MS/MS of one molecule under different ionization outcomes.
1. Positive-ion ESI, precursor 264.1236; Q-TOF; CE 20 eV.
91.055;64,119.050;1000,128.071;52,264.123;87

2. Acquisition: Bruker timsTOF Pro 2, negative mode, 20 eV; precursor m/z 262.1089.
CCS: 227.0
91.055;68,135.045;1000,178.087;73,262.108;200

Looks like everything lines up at 263.1163 from 264.1236 as [M+H]+; 263.1162 from 262.1089 as [M-H]- neutral.
{"formula": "C14H17NO4", "fragments": "from the [M+H]+ precursor, 128.071 C6H10NO2+, 119.050 C8H7O+, 91.055 C7H7+", "name": "2-[4-(3-methylbenzoyl)morpholin-2-yl]acetic acid", "smiles": "c1(C)cccc(C(=O)N2CCOC(CC(=O)O)C2)c1"}
